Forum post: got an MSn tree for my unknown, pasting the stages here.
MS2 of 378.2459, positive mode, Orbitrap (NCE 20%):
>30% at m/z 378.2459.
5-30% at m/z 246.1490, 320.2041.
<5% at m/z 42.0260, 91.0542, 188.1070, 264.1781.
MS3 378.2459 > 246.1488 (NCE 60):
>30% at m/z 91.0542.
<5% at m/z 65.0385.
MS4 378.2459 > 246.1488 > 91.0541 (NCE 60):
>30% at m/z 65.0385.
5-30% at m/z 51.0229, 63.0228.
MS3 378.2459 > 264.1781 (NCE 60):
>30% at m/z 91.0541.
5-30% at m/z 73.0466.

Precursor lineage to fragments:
C21H36NO3Si+ -(C6H16OSi)-> C15H20NO2+ -(C8H13NO2)-> C7H7+
C21H36NO3Si+ -(C6H10O2)-> C15H26NOSi+
Which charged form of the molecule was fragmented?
[M+H]+
Molecular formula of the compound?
C21H35NO3Si
Please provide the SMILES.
CC1(C)OC2CN(Cc3ccccc3)C(CO[Si](C)(C)C(C)(C)C)C2O1
